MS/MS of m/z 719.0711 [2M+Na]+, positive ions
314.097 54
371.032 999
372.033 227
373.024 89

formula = C13H14F2N2O3S2
precursor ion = C26H28F4N4NaO6S4+
instrument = Bruker timsTOF Pro 2
collision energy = 20 eV
ccs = 236.7
